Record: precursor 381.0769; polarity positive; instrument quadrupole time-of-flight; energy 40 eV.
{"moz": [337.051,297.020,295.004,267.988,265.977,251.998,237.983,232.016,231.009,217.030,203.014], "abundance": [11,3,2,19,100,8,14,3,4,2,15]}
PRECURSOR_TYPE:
[M+H]+
Write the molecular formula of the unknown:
C18H18Cl2N2O3
Suggested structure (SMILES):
CN(CC1CC(O)C1)C(=O)c1ccc(Oc2cccc(Cl)c2Cl)nc1
